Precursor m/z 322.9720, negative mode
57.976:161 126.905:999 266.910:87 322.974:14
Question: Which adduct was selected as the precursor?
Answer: [M-H]-
Question: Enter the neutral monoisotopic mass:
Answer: 323.9793
Question: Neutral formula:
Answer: C9H13IN2OS
Question: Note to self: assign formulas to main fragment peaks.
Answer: 266.910 C5H4IN2OS-, 126.905 I-
Question: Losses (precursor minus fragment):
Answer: C4H8 (butene) to 266.910
Question: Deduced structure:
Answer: CCCCSc1nc(=O)c(I)c(C)[nH]1
Question: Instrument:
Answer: Orbitrap ID-X
Question: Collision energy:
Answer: NCE 45
